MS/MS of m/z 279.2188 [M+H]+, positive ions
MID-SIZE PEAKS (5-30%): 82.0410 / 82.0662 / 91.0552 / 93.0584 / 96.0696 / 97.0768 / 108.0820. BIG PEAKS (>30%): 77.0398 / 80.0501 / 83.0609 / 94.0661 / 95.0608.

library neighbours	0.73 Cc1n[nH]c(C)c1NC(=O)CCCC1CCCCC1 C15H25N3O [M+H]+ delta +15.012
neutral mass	278.2107
formula	C15H26N4O
fragments	108.0820 C7H10N+, 95.0608 C5H7N2+, 94.0661 C6H8N+, 93.0584 C6H7N+, 82.0662 C5H8N+, 82.0410 C3H4N3+, 80.0501 C5H6N+, 77.0398 C6H5+
smiles	O1C(C)CN(Cc2cn(C(C)(C)C)nn2)CC1C1CC1
instrument	Bruker timsTOF Pro 2
collision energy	60 eV
ccs	173.3
